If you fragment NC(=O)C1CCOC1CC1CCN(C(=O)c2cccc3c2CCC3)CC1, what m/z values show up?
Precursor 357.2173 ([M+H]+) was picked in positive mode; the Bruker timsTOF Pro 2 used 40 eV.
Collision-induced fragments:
115.0551=0.059 C9H7+, 117.0704=0.227 C9H9+, 145.0654=1.000 C10H9O+
